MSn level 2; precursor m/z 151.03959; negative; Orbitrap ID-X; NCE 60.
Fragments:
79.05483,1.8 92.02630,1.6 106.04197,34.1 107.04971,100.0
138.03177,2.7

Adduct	[M-H]-
Formula	C8H8O3
Smiles	Cc1cccc(C(=O)O)c1O
Name	3-Methylsalicylic acid
